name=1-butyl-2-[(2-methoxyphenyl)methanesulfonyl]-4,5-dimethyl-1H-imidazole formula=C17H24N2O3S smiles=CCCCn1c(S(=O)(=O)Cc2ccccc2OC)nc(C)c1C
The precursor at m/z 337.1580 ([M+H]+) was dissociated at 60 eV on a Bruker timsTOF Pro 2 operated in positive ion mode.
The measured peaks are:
s > 30 %: 91.0547 | m 5–30 %: 109.0766	121.0654	173.1082	185.1082	199.1235 | w ≤ 5 %: 77.0391	93.0705	183.0920	201.1028	202.1103
Collision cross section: 171.8
